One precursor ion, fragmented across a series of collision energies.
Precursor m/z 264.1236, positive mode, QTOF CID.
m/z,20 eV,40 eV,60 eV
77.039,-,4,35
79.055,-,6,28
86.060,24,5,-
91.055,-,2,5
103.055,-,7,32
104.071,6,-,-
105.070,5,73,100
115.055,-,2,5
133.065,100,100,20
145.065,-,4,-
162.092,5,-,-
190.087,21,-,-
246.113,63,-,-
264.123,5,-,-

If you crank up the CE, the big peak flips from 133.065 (C9H9O+) to 105.070 (C8H9+).
adduct	[M+H]+
fragments	246.113 C14H16NO3+, 190.087 C11H12NO2+, 133.065 C9H9O+, 105.070 C8H9+, 103.055 C8H7+, 86.060 C4H8NO+, 79.055 C6H7+, 77.039 C6H5+
formula	C14H17NO4
smiles	CC(CNC(=O)C1CCOc2ccccc21)C(=O)O
